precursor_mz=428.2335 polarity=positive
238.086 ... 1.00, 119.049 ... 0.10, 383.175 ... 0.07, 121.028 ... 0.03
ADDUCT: [M+H]+
CANDIDATE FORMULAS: C27H29N3O2 (+0.6 ppm), C24H33ClF3N (+2.0 ppm), C22H29F4N3O (+3.6 ppm); 45 CHNOPSFCl formulas within 5 ppm
FORMULA: C27H29N3O2
FRAGMENTS: 383.175 C25H23N2O2+; 238.086 C15H12NO2+; 119.049 C8H7O+
RDBE: 15
CLASS: Anilides
SMILES: Cc1ccccc1C(=O)Nc1ccc(C(=O)N2CCCC(N(C)C)c3ccccc32)cc1
NAME: Mozavaptan
INSTRUMENT: Orbitrap ID-X
COLLISION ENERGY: NCE 30%
